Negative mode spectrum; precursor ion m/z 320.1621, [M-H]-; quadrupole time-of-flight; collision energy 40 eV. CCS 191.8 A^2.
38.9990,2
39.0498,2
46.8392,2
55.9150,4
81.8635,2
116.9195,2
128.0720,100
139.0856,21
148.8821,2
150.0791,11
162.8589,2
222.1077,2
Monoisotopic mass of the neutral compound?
321.1689
Possible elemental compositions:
C16H23N3O4 (+1.6 ppm), C17H19N7 (-2.5 ppm), C14H28NO5P (-3.5 ppm), C17H24FN3S (+5.9 ppm); 26 CHNOPSFCl formulas within 10 ppm
Q: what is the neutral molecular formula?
C16H23N3O4
Major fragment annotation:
128.0720 C6H10NO2-
Proposed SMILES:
n1oc(CCC(=O)N2CCCC2CC(=O)O)nc1C1CCCC1
What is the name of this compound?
2-{1-[3-(3-cyclopentyl-1,2,4-oxadiazol-5-yl)propanoyl]pyrrolidin-2-yl}acetic acid
